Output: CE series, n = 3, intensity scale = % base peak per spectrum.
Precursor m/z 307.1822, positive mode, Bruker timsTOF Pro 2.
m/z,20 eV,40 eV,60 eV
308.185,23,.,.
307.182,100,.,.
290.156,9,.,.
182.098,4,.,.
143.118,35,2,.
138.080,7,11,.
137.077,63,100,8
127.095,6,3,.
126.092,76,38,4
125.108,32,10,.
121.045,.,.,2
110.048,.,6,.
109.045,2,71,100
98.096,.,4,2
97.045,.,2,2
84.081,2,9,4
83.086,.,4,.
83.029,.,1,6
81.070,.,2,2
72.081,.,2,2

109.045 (C7H6F+) becomes the base peak at high energy, while 307.182 (C17H24FN2O2+) holds that role at low energy.
adduct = [M+H]+
fragments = 143.118 C7H15N2O+; 137.077 C9H10F+; 126.092 C7H12NO+; 125.108 C7H13N2+; 109.045 C7H6F+
formula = C17H23FN2O2
smiles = CC(C)(C(=O)NC1CCC(=O)NC1(C)C)c1cccc(F)c1
